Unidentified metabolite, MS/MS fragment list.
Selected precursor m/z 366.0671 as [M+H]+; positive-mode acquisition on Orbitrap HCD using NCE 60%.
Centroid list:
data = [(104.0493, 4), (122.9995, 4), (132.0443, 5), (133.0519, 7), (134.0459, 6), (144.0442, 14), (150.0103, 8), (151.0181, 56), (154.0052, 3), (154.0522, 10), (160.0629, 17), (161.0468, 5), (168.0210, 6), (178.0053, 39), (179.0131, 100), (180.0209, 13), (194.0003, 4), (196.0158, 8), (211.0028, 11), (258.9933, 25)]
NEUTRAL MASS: 365.0601
PRECURSOR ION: C16H17ClN3O3S+
FRAGMENTS: 258.9933 C9H8ClN2O3S+, 178.0053 C9H5ClNO+, 144.0442 C9H6NO+
FORMULA: C16H16ClN3O3S
RDBE: 10
CLASS: Organoheterocyclic compounds > Diazanaphthalenes > Benzodiazines
GROUPS: lactam, aniline nitrogen, sulfonamide, benzene ring, aryl chloride
NAME: BIDD:GT0410
SMILES: Cc1ccccc1N1C(=O)c2cc(S(N)(=O)=O)c(Cl)cc2NC1C
